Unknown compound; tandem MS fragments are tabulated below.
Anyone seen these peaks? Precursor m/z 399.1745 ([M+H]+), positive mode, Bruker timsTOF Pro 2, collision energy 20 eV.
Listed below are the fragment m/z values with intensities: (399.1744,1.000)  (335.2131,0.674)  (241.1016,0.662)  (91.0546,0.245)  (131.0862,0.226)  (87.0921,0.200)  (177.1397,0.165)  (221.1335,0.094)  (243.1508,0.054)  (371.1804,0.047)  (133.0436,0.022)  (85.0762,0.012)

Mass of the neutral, [M+H]+ basis: 399.1745 - 1.0073 = 398.1672 Da
117 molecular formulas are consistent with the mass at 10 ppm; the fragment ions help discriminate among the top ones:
C13H28FN6O3PS +1.8 ppm, 100%
C22H26N2O3S +2.0 ppm, 100%
C12H24F2N8O3S +3.0 ppm, 100%
Tied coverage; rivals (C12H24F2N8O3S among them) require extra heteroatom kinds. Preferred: C22H26N2O3S, +2.0 ppm, RDBE 11.
The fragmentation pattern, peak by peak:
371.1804 C21H27N2O2S+, loss of carbon monoxide (CO)
243.1508 C15H19N2O+, loss of C7H8O2S
131.0862 C10H11+, loss of C12H16N2O3S
91.0546 C7H7+, loss of C15H20N2O3S; benzyl/tropylium
87.0921 C4H11N2+, loss of C18H16O3S
Bond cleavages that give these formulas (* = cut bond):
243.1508 *N1CCN(C(=O)Cc2ccc3c(c2)CCC3)CC1
131.0862 *Cc1ccc2c(c1)CCC2
91.0546 *Cc1ccccc1
87.0921 *N1CCN(*)CC1
Structure: O=C(Cc1ccc2c(c1)CCC2)N1CCN(S(=O)(=O)Cc2ccccc2)CC1 (C22H26N2O3S).
